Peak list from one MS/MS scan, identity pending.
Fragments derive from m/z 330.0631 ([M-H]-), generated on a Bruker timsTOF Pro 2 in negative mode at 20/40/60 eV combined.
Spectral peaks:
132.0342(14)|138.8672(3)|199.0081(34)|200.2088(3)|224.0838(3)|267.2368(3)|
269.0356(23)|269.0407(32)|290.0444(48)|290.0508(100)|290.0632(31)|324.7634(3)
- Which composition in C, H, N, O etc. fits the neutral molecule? C14H13ClF3N3O
- What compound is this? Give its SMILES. Cn1cc(CC(=O)NC(c2ccc(Cl)cc2)C(F)(F)F)cn1
